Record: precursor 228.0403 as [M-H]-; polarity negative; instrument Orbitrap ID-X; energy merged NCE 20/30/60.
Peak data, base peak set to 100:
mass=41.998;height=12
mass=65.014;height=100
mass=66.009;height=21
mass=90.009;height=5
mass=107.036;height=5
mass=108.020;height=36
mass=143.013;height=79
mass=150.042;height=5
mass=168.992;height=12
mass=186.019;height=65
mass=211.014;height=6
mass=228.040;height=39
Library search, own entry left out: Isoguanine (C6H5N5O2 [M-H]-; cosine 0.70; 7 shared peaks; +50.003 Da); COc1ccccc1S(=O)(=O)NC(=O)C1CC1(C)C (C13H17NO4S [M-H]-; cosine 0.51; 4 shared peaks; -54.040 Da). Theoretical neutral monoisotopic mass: 229.0479. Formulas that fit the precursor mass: C6H8ClN7O (-1.3 ppm), C7H11F3NO2P (-1.6 ppm), C11H10ClF2N (+2.6 ppm), C9H9F2N3S (-4.1 ppm), C5H12ClN3O5 (+4.5 ppm); 8 CHNOPSFCl formulas within 5 ppm. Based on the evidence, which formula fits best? C6H8ClN7O. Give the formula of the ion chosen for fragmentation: C6H7ClN7O-. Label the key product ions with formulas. 211.014 C6H4ClN6O-; 168.992 C5H2ClN4O-; 143.013 C4H4ClN4-; 107.036 C4H3N4-; 90.009 C4N3-; 66.009 C2N3-; 41.998 CNO-. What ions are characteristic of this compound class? 41.998 = cyanate. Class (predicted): Organoheterocyclic compounds > Diazines > Pyrazines. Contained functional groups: guanidine; aryl chloride. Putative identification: Amiloride. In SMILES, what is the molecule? NC(N)=NC(=O)c1nc(Cl)c(N)nc1N.
